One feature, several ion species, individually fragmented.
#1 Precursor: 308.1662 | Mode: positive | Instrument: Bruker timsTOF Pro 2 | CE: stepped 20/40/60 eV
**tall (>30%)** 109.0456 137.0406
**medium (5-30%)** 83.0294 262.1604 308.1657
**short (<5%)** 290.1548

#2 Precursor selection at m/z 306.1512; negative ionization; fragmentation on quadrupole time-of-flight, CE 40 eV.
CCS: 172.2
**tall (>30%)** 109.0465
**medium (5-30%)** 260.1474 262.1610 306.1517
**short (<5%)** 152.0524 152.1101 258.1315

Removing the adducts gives 307.1589 from 308.1662 as [M+H]+; 307.1585 from 306.1512 as [M-H]-.
Deduce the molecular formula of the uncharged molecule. C17H22FNO3
Assign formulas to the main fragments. from the [M-H]- precursor, 262.1610 C16H21FNO-; 260.1474 C16H19FNO-; 152.0524 C8H7FNO-; 109.0465 C7H6F-
Molecular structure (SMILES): Cc1cc(C(=O)N2CCCC(C(C)(C)C(=O)O)C2)ccc1F
Identified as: 2-[1-(4-fluoro-3-methylbenzoyl)piperidin-3-yl]-2-methylpropanoic acid
